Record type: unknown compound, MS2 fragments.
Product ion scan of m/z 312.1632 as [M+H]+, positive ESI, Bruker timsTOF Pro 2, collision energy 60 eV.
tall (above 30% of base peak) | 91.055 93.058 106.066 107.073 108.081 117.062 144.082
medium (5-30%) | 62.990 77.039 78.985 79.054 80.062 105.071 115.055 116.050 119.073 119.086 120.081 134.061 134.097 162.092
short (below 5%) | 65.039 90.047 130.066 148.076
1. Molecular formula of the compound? C16H25NO3S
2. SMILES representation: c1cc(C)cc(N(C(=O)C(C)S(C)(=O)=O)C(CC)CC)c1
3. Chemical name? 2-methanesulfonyl-N-(3-methylphenyl)-N-(pentan-3-yl)propanamide
